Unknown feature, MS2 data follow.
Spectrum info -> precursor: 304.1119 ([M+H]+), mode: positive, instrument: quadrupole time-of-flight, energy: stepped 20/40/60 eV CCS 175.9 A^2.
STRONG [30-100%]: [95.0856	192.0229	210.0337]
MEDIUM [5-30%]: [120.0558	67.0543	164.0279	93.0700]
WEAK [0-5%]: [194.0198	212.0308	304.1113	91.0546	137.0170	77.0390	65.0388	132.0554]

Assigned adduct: [M+H]+. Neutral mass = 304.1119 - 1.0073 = 303.1046 Da.
Accurate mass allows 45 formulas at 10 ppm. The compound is C15H17N3O2S (+1.6 ppm, 9 rings plus double bonds).
Proposed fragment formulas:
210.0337 C8H8N3O2S+, loss of C7H10
192.0229 C8H6N3OS+, loss of C7H12O
164.0279 C7H6N3S+, loss of C8H12O2
95.0856 C7H11+, loss of C8H7N3O2S
93.0700 C7H9+, loss of C8H9N3O2S
67.0543 C5H7+, loss of C10H11N3O2S
Here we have bicyclo[2.2.1]heptan-2-yl 2-(1-methyl-1H-pyrazol-4-yl)-1,3-thiazole-4-carboxylate, C15H17N3O2S, whose SMILES is C1C2CCC1C(OC(=O)c1csc(-c3cnn(C)c3)n1)C2.
